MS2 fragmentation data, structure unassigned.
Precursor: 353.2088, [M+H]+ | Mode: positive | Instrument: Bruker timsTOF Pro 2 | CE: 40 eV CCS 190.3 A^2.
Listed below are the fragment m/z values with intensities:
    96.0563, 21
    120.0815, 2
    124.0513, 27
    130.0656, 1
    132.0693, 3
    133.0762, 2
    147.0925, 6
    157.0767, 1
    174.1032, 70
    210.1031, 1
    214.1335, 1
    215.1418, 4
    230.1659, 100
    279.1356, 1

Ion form [M+H]+; neutral M computed as 353.2088 - 1.0073 = 352.2015.
Candidates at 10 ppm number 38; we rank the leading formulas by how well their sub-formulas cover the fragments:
C19H24N6O +1.0 ppm, 100%
C16H25FN6O2 -2.2 ppm, 99%
C17H29N4O2P -3.7 ppm, 99%
C16H28N6OS -8.5 ppm, 99%
Going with C19H24N6O here - most fragments fit it, +1.0 ppm off, RDBE 11.
Interpretation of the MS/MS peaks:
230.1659 C14H20N3+, loss of C5H5N3O
174.1032 C10H12N3+, loss of C9H13N3O
124.0513 C5H6N3O+, loss of C14H19N3
96.0563 C4H6N3+, loss of C15H19N3O
Pieces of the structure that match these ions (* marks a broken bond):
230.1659 *Nc1cc(C(C)(C)C)nn1-c1cccc(C)c1
174.1032 *Nc1cc(*)nn1-c1cccc(C)c1
124.0513 *C(=O)CCc1nnc[nH]1
96.0563 *CCc1nnc[nH]1
The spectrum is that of N-[3-tert-butyl-1-(3-methylphenyl)-1H-pyrazol-5-yl]-3-(4H-1,2,4-triazol-3-yl)propanamide, C19H24N6O, SMILES Cc1cccc(-n2nc(C(C)(C)C)cc2NC(=O)CCc2nnc[nH]2)c1.
